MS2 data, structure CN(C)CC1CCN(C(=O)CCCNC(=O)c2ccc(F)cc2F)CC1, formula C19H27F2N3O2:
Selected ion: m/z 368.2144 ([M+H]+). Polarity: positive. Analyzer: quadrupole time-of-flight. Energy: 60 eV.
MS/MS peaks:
**Strong, over 30%** 98.0966,141.0149
**Medium, 5 to 30%** 113.0201,126.1285
**Weak, up to 5%** 96.0814,166.1232
CCS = 178.1
